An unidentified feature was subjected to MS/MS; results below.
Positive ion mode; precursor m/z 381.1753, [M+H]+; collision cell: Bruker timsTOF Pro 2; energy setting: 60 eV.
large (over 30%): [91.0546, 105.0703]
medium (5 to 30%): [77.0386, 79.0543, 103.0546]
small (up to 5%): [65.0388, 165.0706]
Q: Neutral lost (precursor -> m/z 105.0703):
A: C13H16N4OS
Q: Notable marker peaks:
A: 91.0546 = benzyl/tropylium; 77.0386 = phenyl
Q: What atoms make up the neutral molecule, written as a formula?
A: C21H24N4OS
Q: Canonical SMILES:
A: Cc1cccc(CSc2nnc(N3CCOCC3)n2Cc2ccccc2)c1
